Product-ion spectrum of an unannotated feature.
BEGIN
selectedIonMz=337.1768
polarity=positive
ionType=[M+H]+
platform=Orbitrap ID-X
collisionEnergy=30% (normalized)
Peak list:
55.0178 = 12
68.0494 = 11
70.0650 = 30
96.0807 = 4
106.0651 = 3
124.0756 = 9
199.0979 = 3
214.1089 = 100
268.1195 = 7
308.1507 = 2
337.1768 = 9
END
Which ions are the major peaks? 214.1089 C11H12N5+, 70.0650 C4H8N+, 68.0494 C4H6N+
Give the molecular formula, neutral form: C18H20N6O
Functional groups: secondary amine, pyridine, pyrrolidine, pyrazole
Enter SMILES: Cc1cc(C)n(-c2ccc(-c3noc(C4CC45CCNC5)n3)cn2)n1
